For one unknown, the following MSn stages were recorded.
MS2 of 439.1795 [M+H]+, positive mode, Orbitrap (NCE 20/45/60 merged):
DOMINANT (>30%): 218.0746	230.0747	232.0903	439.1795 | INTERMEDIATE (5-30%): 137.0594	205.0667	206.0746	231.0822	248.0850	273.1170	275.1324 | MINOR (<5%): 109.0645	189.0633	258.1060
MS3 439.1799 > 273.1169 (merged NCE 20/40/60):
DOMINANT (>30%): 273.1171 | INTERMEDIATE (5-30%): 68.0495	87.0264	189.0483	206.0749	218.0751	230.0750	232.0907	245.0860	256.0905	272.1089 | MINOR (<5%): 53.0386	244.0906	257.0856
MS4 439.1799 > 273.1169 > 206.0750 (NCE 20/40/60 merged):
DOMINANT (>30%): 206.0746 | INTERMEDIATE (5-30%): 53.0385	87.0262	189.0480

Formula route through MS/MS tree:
C23H27N4O3S+ -(C9H10O3)-> C14H17N4S+ -(C4H5N)-> C10H12N3S+
Q: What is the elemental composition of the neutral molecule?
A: C23H26N4O3S
Q: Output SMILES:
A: COc1ccc(OCC(=O)N2CCN(c3ccc(-c4nc(C)c(C)s4)cn3)CC2)cc1
Q: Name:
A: 1-{4-[5-(4,5-DIMETHYL-1,3-THIAZOL-2-YL)PYRIDIN-2-YL]PIPERAZIN-1-YL}-2-(4-METHOXYPHENOXY)ETHAN-1-ONE
